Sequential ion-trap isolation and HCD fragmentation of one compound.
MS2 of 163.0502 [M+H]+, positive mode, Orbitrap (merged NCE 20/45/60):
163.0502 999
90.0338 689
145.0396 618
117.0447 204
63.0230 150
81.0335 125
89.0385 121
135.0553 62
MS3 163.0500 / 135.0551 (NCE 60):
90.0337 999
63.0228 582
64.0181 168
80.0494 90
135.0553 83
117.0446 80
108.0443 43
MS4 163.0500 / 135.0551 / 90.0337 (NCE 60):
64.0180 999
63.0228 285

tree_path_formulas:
C8H7N2O2+, minus CO gives C7H7N2O+, minus CH3NO gives C6H4N+
What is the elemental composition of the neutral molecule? C8H6N2O2
Proper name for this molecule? Indazole-3-carboxylic acid
Can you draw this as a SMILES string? O=C(O)c1n[nH]c2ccccc12
